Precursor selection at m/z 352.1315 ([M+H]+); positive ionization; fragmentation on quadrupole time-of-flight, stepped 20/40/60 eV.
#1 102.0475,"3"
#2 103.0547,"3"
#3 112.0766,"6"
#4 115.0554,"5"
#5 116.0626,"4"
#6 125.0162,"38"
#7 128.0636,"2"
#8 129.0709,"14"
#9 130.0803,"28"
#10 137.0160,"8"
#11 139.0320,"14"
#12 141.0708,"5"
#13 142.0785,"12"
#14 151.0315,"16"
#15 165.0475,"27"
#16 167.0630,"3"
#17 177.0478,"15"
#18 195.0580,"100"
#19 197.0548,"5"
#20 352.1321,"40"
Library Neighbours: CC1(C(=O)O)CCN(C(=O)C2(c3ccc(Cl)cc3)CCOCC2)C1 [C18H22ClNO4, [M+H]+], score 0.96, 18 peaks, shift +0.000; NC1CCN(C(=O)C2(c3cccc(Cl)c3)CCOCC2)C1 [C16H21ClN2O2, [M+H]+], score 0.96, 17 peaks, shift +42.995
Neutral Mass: 351.1237
Candidate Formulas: C18H22ClNO4 (+1.4 ppm), C12H24ClF2NO6 (-5.1 ppm), C12H20F2N5O3P (-8.4 ppm); 72 CHNOPSFCl formulas within 10 ppm
Formula: C18H22ClNO4
Fragments: 195.0580 C11H12ClO+, 130.0803 C10H10+, 125.0162 C7H6Cl+
Smiles: O=C(O)C1CCN(C(=O)C2(c3cccc(Cl)c3)CCOCC2)CC1
